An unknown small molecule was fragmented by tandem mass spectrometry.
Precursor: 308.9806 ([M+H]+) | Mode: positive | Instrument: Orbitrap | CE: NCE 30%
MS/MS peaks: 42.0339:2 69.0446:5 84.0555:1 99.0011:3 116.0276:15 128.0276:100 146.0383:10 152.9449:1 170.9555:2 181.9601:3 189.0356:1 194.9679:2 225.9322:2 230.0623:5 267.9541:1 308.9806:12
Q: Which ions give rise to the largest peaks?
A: 230.0623 C11H10N4S+; 128.0276 C4H6N3S+; 116.0276 C3H6N3S+
Q: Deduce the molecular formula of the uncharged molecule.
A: C11H9BrN4S
Q: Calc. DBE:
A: 9
Q: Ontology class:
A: Thioethers / Aryl thioethers
Q: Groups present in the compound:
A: thioether; benzene ring; aryl bromide
Q: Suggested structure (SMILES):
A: Cc1nnc2n1N=C(c1ccc(Br)cc1)CS2
